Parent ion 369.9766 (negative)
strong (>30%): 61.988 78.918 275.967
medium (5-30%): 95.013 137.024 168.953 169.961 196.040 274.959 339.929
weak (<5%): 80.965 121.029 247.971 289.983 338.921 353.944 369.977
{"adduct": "[M-H]-", "formula": "C14H14BrNO4S", "fragments": "339.929 C12H7BrNO4S-, 169.961 C6H5BrN-, 78.918 Br-", "diagnostic_ions": "78.918 = bromide", "smiles": "COc1ccc(OC)c(S(=O)(=O)Nc2ccc(Br)cc2)c1", "name": "N-(4-bromophenyl)-2,5-dimethoxybenzenesulfonamide", "instrument": "Orbitrap ID-X", "collision_energy": "NCE 45"}
